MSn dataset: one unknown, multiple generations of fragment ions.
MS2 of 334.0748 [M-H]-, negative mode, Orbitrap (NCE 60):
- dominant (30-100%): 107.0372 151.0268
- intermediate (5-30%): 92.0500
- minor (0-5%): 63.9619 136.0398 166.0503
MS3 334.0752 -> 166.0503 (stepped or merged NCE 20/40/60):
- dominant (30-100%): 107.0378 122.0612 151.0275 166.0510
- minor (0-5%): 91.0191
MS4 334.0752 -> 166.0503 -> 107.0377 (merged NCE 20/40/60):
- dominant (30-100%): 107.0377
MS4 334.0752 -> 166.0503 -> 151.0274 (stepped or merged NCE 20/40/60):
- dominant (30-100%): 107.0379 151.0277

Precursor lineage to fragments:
C16H16NO5S- -(C8H8O2S)-> C8H8NO3- -(C2H3O2)-> C6H5NO-
C16H16NO5S- -(C8H8O2S)-> C8H8NO3- -(CH3)-> C7H5NO3-
{"formula": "C16H17NO5S", "name": "4-methoxy-3-(2-phenylethanesulfonamido)benzoic acid", "smiles": "COc1ccc(C(=O)O)cc1NS(=O)(=O)CCc1ccccc1"}
